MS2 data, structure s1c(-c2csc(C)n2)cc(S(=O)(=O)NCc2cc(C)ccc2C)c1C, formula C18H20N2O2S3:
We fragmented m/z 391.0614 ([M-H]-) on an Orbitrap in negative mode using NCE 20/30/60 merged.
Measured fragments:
strong (>30%): 64.9695 196.0429
medium (5-30%): 61.9699 63.9617 78.9726 79.9803 132.0809 158.0143 272.9814 391.0618
